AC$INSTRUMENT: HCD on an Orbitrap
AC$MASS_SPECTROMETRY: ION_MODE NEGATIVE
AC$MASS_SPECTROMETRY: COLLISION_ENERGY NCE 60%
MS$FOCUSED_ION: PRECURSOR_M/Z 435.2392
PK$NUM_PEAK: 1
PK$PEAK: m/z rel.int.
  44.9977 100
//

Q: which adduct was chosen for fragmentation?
[M+HCOO]-
What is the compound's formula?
C23H34O5
Assign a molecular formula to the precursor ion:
C24H35O7-
How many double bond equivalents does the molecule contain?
7
Inferred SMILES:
C12(O)CCC(C3=CC(=O)OC3)C1(C)CCC1C2CCC2(O)CC(O)CCC12C
Putative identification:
Periplogenin
Occurrence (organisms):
Periploca sepium, Vincetoxicum shaanxiense, Strophanthus eminii, Erysimum repandum and 5 more
